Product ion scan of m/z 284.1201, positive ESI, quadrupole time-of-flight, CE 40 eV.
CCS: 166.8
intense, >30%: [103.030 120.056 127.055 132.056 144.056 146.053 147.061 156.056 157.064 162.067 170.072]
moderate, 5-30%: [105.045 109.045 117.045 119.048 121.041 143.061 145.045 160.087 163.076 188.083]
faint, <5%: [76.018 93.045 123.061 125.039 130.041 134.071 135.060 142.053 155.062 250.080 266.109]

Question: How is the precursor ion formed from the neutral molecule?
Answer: [M+H]+
Question: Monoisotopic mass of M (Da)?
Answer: 283.1121
Question: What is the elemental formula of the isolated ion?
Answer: C16H15FN3O+
Question: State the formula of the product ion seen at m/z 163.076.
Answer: C8H9N3O+
Question: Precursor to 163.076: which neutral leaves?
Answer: C8H6F
Question: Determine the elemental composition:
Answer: C16H14FN3O
Question: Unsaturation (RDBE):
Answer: 11
Question: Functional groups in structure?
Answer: alcohol; aniline nitrogen; nitrile; benzene ring; pyridine; pyrrolidine; aryl fluoride
Question: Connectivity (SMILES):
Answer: N#Cc1ccc(N2CC(O)CC2c2ccc(F)cc2)nc1
